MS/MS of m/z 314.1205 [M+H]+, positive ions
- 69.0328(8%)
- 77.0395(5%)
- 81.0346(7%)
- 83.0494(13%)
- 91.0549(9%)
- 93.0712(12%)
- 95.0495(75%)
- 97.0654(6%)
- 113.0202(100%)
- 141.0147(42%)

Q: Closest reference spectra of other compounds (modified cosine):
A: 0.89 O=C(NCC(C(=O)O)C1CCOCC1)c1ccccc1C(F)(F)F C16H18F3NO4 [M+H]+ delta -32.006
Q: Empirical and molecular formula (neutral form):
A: C15H17F2NO4
Q: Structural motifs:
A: carboxylic acid, amide, benzene ring, aryl fluoride
Q: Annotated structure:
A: O=C(NCC(C(=O)O)C1CCOCC1)c1cc(F)cc(F)c1
Q: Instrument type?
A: Bruker timsTOF Pro 2
Q: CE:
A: 60 eV
Q: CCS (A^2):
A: 240.1
